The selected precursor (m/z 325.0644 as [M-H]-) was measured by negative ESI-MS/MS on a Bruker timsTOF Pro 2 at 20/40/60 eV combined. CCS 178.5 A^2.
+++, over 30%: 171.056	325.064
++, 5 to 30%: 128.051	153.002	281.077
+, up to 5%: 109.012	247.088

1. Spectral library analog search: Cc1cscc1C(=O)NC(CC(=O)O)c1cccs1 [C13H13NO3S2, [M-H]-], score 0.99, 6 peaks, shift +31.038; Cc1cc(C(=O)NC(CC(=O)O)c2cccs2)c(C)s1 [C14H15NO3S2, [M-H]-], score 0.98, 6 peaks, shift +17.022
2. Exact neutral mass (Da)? 326.0725
3. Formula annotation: C17H14N2O3S
4. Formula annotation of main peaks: 281.077 C16H13N2OS-, 171.056 C10H7N2O-, 153.002 C7H5O2S-, 128.051 C9H6N-
5. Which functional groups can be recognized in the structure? carboxylic acid, amide, benzene ring, pyridine, thiophene
6. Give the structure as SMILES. O=C(O)CC(NC(=O)c1cncc2ccccc12)c1cccs1
